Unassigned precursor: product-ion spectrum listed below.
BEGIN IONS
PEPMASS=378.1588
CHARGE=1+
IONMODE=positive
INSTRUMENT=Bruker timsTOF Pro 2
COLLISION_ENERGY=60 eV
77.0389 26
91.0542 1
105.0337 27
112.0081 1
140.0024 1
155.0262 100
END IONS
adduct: [M+H]+
formula: C19H24ClN3O3
rdbe: 9
groups: amide, methoxy, benzene ring, pyrazole, aryl chloride
smiles: COc1ccc(CN(C)C(=O)c2nn(C)c3c2CC(C)OC3C)cc1Cl
